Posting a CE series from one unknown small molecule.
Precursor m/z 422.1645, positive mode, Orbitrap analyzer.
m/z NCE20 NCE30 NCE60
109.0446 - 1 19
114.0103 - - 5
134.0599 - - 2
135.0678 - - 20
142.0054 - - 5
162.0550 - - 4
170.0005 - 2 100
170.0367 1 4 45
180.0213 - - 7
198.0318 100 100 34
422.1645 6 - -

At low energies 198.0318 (C9H9ClNO2+) dominates the spectrum; 170.0005 (C7H5ClNO2+) does so at high energies.
{"adduct": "[M+H]+", "formula": "C21H25ClFN3O3", "smiles": "CCOc1cc(N)c(Cl)cc1C(=O)NCC1CN(Cc2ccc(F)cc2)CCO1", "name": "Mosapride"}
